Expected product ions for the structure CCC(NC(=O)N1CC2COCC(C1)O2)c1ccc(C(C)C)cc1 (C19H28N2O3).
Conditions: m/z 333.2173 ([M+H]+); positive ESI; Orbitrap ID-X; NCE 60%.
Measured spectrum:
161.132:2|156.065:4|133.101:33|130.086:100|128.070:4|119.085:2|105.069:12|91.054:31|86.060:3|70.065:4|56.049:2|44.049:7|43.054:4|41.038:4
